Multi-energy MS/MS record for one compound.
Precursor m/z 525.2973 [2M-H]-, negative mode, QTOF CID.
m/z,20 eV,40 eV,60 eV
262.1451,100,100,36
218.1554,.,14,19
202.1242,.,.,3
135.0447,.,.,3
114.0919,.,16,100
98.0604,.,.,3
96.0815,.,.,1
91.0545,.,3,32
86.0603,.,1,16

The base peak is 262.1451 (C15H20NO3-) when the collision energy is low and 114.0919 (C6H12NO-) when it is high.
{"formula": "C15H21NO3", "smiles": "c1ccc(CCNC(=O)C(CC)CC)cc1C(=O)O", "name": "3-[2-(2-ethylbutanamido)ethyl]benzoic acid"}
